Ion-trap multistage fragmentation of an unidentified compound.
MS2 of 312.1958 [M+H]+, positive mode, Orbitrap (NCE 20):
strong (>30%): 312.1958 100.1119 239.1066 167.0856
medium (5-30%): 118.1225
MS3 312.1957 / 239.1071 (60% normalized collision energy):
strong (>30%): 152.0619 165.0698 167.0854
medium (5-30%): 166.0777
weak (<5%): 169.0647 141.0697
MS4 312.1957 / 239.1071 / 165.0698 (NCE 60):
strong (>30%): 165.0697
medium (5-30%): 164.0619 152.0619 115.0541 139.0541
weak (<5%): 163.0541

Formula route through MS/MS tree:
C20H26NO2+, minus C4H11N gives C16H15O2+, minus C3H6O2 gives C13H9+
Q: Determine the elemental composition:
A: C20H25NO2
Q: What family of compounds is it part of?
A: Benzenoids > Benzene and substituted derivatives > Diphenylmethanes
Q: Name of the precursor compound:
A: adiphenine
Q: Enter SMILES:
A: CCN(CC)CCOC(=O)C(c1ccccc1)c1ccccc1
